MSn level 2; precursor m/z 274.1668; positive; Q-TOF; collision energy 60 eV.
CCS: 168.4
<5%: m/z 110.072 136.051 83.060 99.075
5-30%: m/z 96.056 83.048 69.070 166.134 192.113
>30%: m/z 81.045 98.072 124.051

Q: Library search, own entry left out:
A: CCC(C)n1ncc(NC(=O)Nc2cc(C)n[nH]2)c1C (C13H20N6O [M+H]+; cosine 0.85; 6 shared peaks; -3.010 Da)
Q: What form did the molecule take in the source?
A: [M+H]+
Q: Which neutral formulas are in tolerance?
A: C14H19N5O (+2.1 ppm), C11H20FN5O2 (-2.1 ppm), C14H27NS2 (+3.8 ppm), C8H21F2N5O3 (-6.3 ppm); 9 CHNOPSFCl formulas within 10 ppm
Q: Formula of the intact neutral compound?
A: C14H19N5O
Q: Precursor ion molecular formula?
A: C14H20N5O+
Q: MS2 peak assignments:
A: 124.051 C5H6N3O+, 98.072 C4H8N3+, 96.056 C4H6N3+, 81.045 C4H5N2+, 69.070 C5H9+
Q: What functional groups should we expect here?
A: amide, pyrazole
Q: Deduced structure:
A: Cn1nc(C2CCCC2)cc1NC(=O)Cc1ccn[nH]1
